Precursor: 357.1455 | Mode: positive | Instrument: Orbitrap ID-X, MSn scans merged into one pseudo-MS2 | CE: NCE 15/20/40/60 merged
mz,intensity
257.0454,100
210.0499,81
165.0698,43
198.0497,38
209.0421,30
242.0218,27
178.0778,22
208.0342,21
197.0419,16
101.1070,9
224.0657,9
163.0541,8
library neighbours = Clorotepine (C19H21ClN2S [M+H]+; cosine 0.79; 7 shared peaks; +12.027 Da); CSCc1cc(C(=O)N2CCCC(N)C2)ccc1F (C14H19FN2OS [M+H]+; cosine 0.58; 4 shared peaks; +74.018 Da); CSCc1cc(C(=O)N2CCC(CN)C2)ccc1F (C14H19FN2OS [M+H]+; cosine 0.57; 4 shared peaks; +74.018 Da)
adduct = [M+H]+
candidate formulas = C14H23F3N2O3S (+0.2 ppm), C20H24N2S2 (+0.4 ppm), C12H18ClFN10 (-1.7 ppm), C11H21F5N2O5 (+3.3 ppm), C19H20F4O2 (-4.8 ppm); 37 CHNOPSFCl formulas within 5 ppm
formula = C20H24N2S2
smiles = CSc1ccc2c(c1)C(N1CCN(C)CC1)Cc1ccccc1S2
name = methiothepin
